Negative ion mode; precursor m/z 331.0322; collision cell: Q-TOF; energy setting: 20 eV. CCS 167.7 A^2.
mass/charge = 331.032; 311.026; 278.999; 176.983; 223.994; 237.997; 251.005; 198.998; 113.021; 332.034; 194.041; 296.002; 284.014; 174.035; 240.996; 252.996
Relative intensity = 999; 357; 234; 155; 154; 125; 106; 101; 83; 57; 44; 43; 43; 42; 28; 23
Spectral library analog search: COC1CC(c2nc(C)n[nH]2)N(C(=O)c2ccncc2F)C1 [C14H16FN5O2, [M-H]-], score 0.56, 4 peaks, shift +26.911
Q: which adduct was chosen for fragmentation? [M-H]-
Write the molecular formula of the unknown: C11H10F2N4O4S
Structure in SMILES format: COC(=O)Cn1cnc(NS(=O)(=O)c2ccc(F)cc2F)n1
